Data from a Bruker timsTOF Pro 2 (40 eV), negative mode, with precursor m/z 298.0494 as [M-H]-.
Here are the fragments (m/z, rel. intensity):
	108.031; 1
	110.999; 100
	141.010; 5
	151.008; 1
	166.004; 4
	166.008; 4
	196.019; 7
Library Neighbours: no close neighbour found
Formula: C13H14ClNO5
Precursor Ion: C13H13ClNO5-
Fragments: 196.019 C9H7ClNO2-, 166.008 C8H5ClNO-, 141.010 C7H6ClO-, 110.999 C6H4Cl-
Smiles: COc1ccc(Cl)cc1C(=O)N1CCOC(C(=O)O)C1
